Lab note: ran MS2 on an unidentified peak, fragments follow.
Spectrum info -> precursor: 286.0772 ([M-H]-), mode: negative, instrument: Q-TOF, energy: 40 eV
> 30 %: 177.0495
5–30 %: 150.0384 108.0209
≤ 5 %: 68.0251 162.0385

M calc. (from [M-H]-): 286.0772 + 1.0073 = 287.0845 Da
Mass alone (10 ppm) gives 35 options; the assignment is C13H13N5OS, error +1.4 ppm, RDBE 10.
Taking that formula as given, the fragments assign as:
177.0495 C9H9N2S-, loss of C4H3N3O
150.0384 C8H8NS-, loss of C5H4N4O
108.0209 C4H2N3O-, loss of C9H10N2S
68.0251 C2H2N3-, loss of C11H10N2OS
Answer: N-(4,6-dimethyl-1,3-benzothiazol-2-yl)-2-(1H-1,2,4-triazol-1-yl)acetamide; C13H13N5OS; Cc1cc(C)c2nc(NC(=O)Cn3cncn3)sc2c1
